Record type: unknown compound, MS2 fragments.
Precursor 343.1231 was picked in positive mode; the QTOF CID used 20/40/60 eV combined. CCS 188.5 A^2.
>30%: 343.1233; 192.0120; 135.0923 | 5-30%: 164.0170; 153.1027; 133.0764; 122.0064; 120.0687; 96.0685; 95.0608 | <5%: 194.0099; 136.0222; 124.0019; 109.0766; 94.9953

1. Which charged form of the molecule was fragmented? [M+H]+
2. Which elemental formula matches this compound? C17H18N4O2S
3. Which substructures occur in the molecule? amide, lactam, thioether, benzene ring, imidazole
4. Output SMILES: Cc1cn2c(n1)CCC(NC(=O)c1ccc3c(c1)NC(=O)CS3)C2
